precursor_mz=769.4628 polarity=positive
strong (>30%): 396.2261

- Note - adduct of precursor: [2M+Na]+
- Calculate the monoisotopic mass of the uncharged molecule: 373.2365
- Which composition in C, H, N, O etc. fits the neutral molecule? C21H31N3O3
- Fragmentation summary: 396.2261 C21H31N3NaO3+
- Ring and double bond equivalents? 8
- Instrument: Bruker timsTOF Pro 2
- Collision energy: 20 eV
- CCS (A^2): 279.5
